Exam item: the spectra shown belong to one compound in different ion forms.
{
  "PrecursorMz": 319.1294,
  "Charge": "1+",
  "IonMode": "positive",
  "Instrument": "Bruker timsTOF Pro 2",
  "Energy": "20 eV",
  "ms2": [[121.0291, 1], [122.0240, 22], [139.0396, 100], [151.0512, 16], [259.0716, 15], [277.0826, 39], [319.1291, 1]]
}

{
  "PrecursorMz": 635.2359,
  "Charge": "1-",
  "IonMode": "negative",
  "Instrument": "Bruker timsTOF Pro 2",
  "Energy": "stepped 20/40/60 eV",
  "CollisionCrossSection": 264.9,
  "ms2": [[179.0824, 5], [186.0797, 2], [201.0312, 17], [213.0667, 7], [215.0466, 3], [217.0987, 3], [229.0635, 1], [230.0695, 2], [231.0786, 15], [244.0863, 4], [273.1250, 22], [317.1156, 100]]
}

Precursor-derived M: 318.1221 from 319.1294 as [M+H]+; 318.1216 from 635.2359 as [2M-H]-.
Formula: C16H18N2O5
Fragments: from the [M+H]+ precursor, 277.0826 C13H13N2O5+; 259.0716 C13H11N2O4+; 151.0512 C7H7N2O2+; 139.0396 C7H7O3+; 122.0240 C6H4NO2+
Smiles: Cc1oc(CNC(=O)c2ccc(OC(C)C)nc2)cc1C(=O)O
